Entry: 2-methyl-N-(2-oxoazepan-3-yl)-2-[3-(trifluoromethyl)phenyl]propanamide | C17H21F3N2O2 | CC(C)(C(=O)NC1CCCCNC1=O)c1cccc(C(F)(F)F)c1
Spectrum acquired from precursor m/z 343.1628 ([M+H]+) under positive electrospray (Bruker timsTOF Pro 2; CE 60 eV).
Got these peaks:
73.0111 5
84.0811 21
100.0221 2
109.0453 13
140.0533 7
159.0422 100
187.0737 4
